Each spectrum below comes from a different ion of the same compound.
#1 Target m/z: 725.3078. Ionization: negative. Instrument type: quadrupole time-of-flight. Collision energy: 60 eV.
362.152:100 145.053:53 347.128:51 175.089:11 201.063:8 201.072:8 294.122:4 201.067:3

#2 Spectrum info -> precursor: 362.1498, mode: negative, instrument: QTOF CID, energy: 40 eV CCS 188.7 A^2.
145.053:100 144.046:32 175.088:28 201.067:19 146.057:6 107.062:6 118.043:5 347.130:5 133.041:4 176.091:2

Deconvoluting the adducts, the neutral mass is 363.1575 from 725.3078 as [2M-H]-; 363.1571 from 362.1498 as [M-H]-.
Q: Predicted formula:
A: C21H21N3O3
Q: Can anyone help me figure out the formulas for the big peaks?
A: from the [M-H]- precursor, 201.067 C11H9N2O2-; 175.088 C10H11N2O-; 145.053 C9H7NO-; 144.046 C9H6NO-; 107.062 C6H7N2-
Q: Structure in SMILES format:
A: c1(NC(=O)C2CC2)cccc(NC(=O)Cc2c[nH]c3ccc(OC)cc23)c1
